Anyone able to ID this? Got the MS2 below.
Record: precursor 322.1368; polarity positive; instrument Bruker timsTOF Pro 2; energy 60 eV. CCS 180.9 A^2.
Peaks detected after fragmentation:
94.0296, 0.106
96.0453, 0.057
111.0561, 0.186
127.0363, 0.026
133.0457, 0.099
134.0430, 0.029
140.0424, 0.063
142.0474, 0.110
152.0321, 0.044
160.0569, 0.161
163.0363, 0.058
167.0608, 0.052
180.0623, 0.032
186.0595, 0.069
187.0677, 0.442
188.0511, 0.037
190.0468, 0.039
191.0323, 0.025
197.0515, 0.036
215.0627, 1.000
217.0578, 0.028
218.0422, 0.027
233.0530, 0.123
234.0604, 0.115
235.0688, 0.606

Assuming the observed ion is [M+H]+, M is 322.1368 - 1.0073 = 321.1295 Da.
Of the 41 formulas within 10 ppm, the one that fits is C16H17F2N3O2 (+2.0 ppm, RDBE 9).
So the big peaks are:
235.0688 C12H9F2N2O+, loss of C4H9NO
234.0604 C12H8F2N2O+, loss of C4H10NO
233.0530 C12H7F2N2O+, loss of C4H11NO
187.0677 C8H9F2N2O+, loss of C8H9NO
142.0474 C7H6F2N+, loss of C9H12N2O2
Substructures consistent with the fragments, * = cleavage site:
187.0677 *NC(=O)C(N)c1ccc(F)cc1F
142.0474 *C(N)c1ccc(F)cc1F
So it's CCCOc1cncc(NC(=O)C(N)c2ccc(F)cc2F)c1, which fits C16H17F2N3O2.
